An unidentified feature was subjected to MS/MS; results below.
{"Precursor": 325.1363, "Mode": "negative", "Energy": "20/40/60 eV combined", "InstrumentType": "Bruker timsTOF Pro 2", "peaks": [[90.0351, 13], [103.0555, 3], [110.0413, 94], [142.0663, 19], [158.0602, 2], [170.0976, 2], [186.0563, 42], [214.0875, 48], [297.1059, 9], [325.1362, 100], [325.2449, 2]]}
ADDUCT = [M-H]-
FORMULA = C19H19FN2O2
SMILES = O=C(CNC(=O)c1ccc(C2CCC2)cc1)Nc1cccc(F)c1
NAME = 2-[(4-cyclobutylphenyl)formamido]-N-(3-fluorophenyl)acetamide
